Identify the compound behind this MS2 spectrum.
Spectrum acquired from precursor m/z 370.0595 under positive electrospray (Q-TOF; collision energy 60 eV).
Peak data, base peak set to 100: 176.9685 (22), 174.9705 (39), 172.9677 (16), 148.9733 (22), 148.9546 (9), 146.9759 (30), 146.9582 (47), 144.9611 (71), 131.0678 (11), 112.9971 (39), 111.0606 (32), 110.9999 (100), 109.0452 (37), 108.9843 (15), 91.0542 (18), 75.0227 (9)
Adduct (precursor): [M+H]+. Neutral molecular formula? C15H16Cl2F3NO2. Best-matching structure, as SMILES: O=C(COc1cc(Cl)ccc1Cl)NC1CCCC(C(F)(F)F)C1.
